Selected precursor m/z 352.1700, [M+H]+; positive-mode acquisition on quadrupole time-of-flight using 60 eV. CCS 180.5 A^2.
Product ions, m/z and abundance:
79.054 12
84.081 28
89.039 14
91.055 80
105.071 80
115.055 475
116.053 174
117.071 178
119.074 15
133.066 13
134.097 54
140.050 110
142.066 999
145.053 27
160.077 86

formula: C17H25N3O3S
groups: sulfonamide; urea; benzene ring; piperidine
smiles: CCS(=O)(=O)N1CCC(NC(=O)N2CCc3ccccc3C2)CC1
